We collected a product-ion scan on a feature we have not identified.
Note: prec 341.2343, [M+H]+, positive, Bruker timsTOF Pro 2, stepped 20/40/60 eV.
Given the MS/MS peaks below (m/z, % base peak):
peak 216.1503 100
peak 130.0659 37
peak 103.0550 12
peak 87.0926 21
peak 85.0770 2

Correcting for [M+H]+, the parent compound comes out at 341.2343 - 1.0073 = 340.2270 Da.
Of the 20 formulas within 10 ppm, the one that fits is C20H28N4O (+2.1 ppm, RDBE 9).
Peak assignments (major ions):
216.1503 C13H18N3+, loss of C7H11NO
130.0659 C9H8N+, loss of C11H21N3O
103.0550 C8H7+, loss of C12H22N4O
87.0926 C4H11N2+, loss of C16H18N2O
Assign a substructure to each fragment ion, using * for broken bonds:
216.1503 *N1CCN(C(C)c2cccc(C#N)c2)CC1
130.0659 *C(C)c1cccc(C#N)c1
103.0550 *c1cccc(C(*)C)c1
87.0926 *N1CCN(*)CC1
This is 4-[1-(3-cyanophenyl)ethyl]-N-cyclohexylpiperazine-1-carboxamide (C20H28N4O): C1CCCC(NC(=O)N2CCN(C(C)c3cccc(C#N)c3)CC2)C1
